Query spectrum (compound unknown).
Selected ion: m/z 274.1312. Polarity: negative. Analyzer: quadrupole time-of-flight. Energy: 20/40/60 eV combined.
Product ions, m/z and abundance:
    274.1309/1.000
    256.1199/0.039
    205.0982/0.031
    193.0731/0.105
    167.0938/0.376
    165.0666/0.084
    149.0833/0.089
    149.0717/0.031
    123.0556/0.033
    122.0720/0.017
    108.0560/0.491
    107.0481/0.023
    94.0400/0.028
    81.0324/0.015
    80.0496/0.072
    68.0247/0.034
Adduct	[M-H]-
Formula	C13H17N5O2
Smiles	Cc1cc[nH]c1C(=O)NCC1CCC(c2ncn[nH]2)O1
Name	3-methyl-N-{[(2R,5S)-5-(1H-1,2,4-triazol-5-yl)oxolan-2-yl]methyl}-1H-pyrrole-2-carboxamide
